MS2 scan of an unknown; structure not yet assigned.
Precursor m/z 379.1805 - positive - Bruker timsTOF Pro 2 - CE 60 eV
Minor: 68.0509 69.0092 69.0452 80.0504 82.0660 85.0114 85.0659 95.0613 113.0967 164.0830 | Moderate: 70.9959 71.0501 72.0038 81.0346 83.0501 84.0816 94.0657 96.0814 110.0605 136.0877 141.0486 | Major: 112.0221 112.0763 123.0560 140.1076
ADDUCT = [M+H]+
NEUTRAL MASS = 378.1726
PRECURSOR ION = C18H27N4O3S+
DIAGNOSTIC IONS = 84.0816 = tetrahydropyridinium (piperidine type)
FORMULA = C18H26N4O3S
SMILES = CCOC1(c2nc(C3CCCO3)no2)CCN(Cc2nc(C)cs2)CC1
NAME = 4-ethoxy-1-[(4-methyl-1,3-thiazol-2-yl)methyl]-4-{3-[(2R)-oxolan-2-yl]-1,2,4-oxadiazol-5-yl}piperidine
